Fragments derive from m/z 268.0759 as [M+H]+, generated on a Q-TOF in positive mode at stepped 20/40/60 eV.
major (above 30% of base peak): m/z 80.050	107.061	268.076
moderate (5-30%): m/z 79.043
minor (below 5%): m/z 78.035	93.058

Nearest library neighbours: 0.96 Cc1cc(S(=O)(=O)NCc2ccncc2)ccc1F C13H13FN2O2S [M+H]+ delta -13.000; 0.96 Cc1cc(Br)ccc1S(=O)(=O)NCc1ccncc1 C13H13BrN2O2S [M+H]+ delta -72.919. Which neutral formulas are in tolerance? C19H9NO (+0.8 ppm), C11H13N3O3S (+3.2 ppm), C5H13ClF3N5O2 (-8.8 ppm); 29 CHNOPSFCl formulas within 10 ppm. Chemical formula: C11H13N3O3S. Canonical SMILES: Cc1noc(C)c1S(=O)(=O)NCc1ccncc1.
